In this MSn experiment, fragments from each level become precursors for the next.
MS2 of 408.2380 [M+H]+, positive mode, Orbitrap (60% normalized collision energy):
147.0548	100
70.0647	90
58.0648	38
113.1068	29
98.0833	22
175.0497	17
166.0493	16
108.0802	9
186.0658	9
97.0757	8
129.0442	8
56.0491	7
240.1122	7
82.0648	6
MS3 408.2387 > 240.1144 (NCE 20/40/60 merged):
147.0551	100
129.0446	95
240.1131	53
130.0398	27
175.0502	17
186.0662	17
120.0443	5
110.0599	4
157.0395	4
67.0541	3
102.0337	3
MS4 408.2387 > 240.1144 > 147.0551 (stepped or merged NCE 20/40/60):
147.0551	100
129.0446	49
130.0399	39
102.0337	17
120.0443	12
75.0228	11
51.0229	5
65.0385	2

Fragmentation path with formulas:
C23H30N5O2+ -(C9H16N2O)-> C14H14N3O+
Question: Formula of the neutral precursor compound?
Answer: C23H29N5O2
Question: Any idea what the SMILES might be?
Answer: CN1CCN(CC#CCOC2CCN(C(=O)c3cnc4ccccc4n3)CC2)CC1
